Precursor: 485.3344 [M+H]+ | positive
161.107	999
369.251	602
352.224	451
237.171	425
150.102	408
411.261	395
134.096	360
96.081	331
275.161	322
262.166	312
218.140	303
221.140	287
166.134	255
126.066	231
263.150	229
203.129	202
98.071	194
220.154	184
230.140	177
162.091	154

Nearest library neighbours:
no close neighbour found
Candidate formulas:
C25H40N8O2 (-0.6 ppm), C22H49N2O7P (-1.3 ppm), C20H40F4N8O (+2.1 ppm), C18H45N8O5P (+4.3 ppm); 40 CHNOPSFCl formulas within 5 ppm
Assigned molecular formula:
C25H40N8O2
Top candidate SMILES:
CC(=O)NC1CC(NC(C)(C)C)CCC1N1CCC(Nc2ncnc3cc(C(C)(C)C)nn23)C1=O
Instrument:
Orbitrap ID-X
Energy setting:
NCE 60
